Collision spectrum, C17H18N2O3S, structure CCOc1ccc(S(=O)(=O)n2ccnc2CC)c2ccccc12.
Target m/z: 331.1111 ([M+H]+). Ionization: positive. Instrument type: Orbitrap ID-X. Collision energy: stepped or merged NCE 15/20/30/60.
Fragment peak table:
big peaks | 159.0437 161.0594 187.0752 235.0423 [C12H11O3S+]
mid-size peaks | 115.0539 [C9H7+] 131.0488 143.0488 171.0803 [C12H11O+] 189.0908 331.1109 [C17H19N2O3S+]
small peaks | 103.0538
